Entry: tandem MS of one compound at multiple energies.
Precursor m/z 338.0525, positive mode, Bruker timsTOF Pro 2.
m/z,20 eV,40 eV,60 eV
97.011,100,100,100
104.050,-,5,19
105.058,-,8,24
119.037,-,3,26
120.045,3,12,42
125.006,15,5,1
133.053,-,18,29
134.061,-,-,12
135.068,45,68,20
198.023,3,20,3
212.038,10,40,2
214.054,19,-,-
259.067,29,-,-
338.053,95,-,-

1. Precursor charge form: [M+H]+
2. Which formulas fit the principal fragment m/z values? 259.067 C14H13NO2S+; 214.054 C9H12NO3S+; 212.038 C9H10NO3S+; 198.023 C8H8NO3S+; 135.068 C8H9NO+; 134.061 C8H8NO+; 133.053 C8H7NO+; 125.006 C6H5OS+
3. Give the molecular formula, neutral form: C15H15NO4S2
4. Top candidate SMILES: CS(=O)(=O)c1ccc2c(c1)N(C(=O)Cc1cccs1)CCO2
